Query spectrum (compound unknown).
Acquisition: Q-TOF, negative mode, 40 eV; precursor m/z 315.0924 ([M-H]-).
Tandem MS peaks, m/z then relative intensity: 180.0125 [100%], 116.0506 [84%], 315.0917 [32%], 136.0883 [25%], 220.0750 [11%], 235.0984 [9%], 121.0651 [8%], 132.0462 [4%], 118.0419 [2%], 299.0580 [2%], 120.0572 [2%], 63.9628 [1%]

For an [M-H]- ion, the uncharged species has mass 315.0924 + 1.0073 = 316.0997 Da.
Only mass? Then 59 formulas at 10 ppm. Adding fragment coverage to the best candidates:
C15H16N4O2S +0.9 ppm, 100%
C12H14F2N4O4 +4.3 ppm, 100%
C16H17N2O3P +6.3 ppm, 100%
Fragment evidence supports C15H16N4O2S and C12H14F2N4O4 equally; accepted formula C15H16N4O2S at +0.9 ppm with RDBE 10.
Annotated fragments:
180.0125 C8H6NO2S-, loss of C7H9N3
136.0883 C7H10N3-, loss of C8H5NO2S
116.0506 C8H6N-, loss of C7H9N3O2S
Compound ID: 4-(cyanomethyl)-N-[2-(dimethylamino)pyridin-3-yl]benzene-1-sulfonamide; molecular formula C15H16N4O2S; SMILES CN(C)c1ncccc1NS(=O)(=O)c1ccc(CC#N)cc1
